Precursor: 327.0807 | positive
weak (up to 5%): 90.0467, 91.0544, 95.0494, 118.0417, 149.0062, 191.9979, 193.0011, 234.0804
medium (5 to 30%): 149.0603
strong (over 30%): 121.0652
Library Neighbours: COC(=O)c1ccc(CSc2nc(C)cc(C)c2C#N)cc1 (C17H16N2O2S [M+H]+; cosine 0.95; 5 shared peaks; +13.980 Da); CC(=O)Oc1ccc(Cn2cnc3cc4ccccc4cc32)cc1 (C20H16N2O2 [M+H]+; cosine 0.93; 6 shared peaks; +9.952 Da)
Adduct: [M+H]+
Formula: C17H14N2O3S
Diagnostic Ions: 91.0544 = benzyl/tropylium
Smiles: COC(=O)c1ccc(CSc2nc(=O)c3ccccc3[nH]2)cc1
Instrument: Orbitrap ID-X
Collision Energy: 60% (normalized)
